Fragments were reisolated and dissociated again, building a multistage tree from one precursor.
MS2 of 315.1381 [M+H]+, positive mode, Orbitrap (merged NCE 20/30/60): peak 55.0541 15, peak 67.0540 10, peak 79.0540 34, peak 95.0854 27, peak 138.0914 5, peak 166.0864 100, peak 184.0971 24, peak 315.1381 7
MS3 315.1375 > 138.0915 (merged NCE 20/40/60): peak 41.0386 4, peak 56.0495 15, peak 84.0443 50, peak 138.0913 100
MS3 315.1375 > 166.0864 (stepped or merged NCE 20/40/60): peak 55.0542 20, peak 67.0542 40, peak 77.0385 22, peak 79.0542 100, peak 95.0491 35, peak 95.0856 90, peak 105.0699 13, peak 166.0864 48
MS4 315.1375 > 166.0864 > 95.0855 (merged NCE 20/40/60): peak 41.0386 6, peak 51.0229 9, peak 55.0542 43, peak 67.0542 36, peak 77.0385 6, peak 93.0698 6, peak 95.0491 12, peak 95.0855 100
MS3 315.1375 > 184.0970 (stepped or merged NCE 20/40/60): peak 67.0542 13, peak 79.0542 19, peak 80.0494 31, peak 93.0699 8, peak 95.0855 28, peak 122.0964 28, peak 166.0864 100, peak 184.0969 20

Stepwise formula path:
C14H23N2O4S+ -(C6H11NO3S)-> C8H12NO+
C14H23N2O4S+ -(C5H11NO2S)-> C9H12NO2+ -(C2HNO2)-> C7H11+
Formula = C14H22N2O4S
Smiles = C12CCC(O1)C1CN(C(=O)N(C)C3CCS(=O)(=O)C3)CC21
